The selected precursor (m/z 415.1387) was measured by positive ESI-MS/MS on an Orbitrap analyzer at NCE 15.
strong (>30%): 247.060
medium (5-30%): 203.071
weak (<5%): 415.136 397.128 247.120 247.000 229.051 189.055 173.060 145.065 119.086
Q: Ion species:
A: [M+H]+
Q: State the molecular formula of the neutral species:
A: C22H22O8
Q: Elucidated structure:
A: COc1cc(C2c3cc4c(c(O)c3CC3COC(=O)C32)OCO4)cc(OC)c1OC
Q: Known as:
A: beta-Peltatin
